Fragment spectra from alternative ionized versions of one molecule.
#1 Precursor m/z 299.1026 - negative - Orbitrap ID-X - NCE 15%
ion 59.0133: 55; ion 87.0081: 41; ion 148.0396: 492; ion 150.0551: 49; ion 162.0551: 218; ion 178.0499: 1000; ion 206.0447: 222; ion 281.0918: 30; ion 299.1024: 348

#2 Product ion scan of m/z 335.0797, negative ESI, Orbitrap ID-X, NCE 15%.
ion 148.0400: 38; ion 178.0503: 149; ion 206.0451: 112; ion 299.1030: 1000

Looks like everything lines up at 300.1099 from 299.1026 as [M-H]-; 300.1103 from 335.0797 as [M+Cl]- neutral.
Which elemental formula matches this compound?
C16H16N2O4
Note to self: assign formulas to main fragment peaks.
from the [M-H]- precursor, 206.0447 C10H8NO4-; 178.0499 C9H8NO3-; 162.0551 C9H8NO2-; 148.0396 C8H6NO2-; 59.0133 C2H3O2-
Class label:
Benzene and substituted derivatives
Output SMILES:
O=C(Nc1ccccc1)C(O)C(O)C(=O)Nc1ccccc1
